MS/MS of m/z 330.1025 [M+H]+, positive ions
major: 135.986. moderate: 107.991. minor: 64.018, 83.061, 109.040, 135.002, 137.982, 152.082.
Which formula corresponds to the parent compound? C15H15N5O2S
Label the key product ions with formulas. 135.986 C6H2NOS+; 135.002 C6H3N2S+; 109.040 C5H5N2O+; 107.991 C5H2NS+; 64.018 C4H2N+
How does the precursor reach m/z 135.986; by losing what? C9H14N4O
Report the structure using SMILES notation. COc1ccnc(N2CCN(C(=O)c3sccc3C#N)CC2)n1
MS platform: Bruker timsTOF Pro 2
CE: 60 eV
Collision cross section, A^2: 169.9
